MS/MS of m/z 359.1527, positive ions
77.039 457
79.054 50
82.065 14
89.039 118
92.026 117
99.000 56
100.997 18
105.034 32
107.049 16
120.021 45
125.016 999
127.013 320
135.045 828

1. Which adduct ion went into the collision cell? [M+H]+
2. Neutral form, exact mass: 358.1448
3. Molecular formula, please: C20H23ClN2O2
4. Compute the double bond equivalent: 10
5. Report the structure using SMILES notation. COc1ccccc1C(=O)NC1CCN(Cc2ccc(Cl)cc2)CC1
6. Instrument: Bruker timsTOF Pro 2
7. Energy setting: 60 eV
8. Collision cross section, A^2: 188.0
